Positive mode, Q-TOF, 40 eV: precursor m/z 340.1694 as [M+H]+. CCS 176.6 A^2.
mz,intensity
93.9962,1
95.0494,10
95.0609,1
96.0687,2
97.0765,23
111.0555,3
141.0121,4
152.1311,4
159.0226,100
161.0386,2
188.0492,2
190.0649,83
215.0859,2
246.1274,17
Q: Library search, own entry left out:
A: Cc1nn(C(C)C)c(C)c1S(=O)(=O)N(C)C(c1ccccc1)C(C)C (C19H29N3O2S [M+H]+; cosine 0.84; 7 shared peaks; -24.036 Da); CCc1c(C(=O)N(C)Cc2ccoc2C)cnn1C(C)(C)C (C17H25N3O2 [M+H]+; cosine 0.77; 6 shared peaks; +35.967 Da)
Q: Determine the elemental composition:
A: C16H25N3O3S
Q: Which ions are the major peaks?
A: 246.1274 C10H20N3O2S+; 159.0226 C5H7N2O2S+; 152.1311 C9H16N2+; 141.0121 C5H5N2OS+; 97.0765 C5H9N2+; 95.0494 C6H7O+
Q: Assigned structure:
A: Cc1nn(CC(C)C)c(C)c1S(=O)(=O)N(C)C(C)c1ccco1
